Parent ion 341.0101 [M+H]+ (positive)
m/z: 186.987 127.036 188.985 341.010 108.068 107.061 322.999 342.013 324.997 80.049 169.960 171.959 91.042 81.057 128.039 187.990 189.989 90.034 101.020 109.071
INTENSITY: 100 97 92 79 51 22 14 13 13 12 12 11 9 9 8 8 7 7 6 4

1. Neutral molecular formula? C14H11BrF2N2O
2. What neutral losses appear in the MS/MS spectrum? H2O (water) to 322.999
3. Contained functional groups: amide, benzene ring, pyridine, aryl fluoride, aryl bromide
4. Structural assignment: Fc1c(F)cccc1CC(=O)Nc1ncc(C)cc1Br
5. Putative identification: N-(3-bromo-5-methylpyridin-2-yl)-2-(2,3-difluorophenyl)acetamide
6. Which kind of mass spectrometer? Bruker timsTOF Pro 2
7. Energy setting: 20/40/60 eV combined
8. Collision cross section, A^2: 161.1
